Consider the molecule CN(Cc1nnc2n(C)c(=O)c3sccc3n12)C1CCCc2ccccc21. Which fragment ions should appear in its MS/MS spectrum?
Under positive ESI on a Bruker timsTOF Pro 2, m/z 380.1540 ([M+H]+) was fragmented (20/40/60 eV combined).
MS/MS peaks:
Peak, Product m/z, Rel. Int.
1, 91.0544, 0.09
2, 115.0549, 0.02
3, 129.0707, 0.03
4, 131.0862, 1.00
5, 174.1244, 0.04
6, 174.1295, 0.13
7, 380.1574, 0.10
CCS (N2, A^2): 176.6
